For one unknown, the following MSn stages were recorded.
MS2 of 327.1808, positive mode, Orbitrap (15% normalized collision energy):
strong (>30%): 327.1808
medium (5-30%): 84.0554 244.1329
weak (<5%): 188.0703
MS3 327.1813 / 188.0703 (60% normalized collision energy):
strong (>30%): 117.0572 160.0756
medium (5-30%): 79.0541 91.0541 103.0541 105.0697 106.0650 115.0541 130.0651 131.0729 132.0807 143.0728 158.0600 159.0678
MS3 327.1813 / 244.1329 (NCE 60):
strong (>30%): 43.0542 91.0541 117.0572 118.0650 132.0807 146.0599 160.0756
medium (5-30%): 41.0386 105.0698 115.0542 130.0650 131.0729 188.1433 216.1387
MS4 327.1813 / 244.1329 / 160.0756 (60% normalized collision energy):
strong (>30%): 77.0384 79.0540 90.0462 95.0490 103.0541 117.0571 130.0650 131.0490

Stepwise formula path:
C18H23N4O2+, minus C7H13N3 gives C11H10NO2+
C18H23N4O2+, minus C3H5N3 gives C15H18NO2+, minus C5H8O gives C10H10NO+
1. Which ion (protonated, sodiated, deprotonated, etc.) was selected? [M+H]+
2. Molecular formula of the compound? C18H22N4O2
3. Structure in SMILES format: CC(C)CCn1ccc2c(OCC(=O)Nc3ncc[nH]3)cccc21
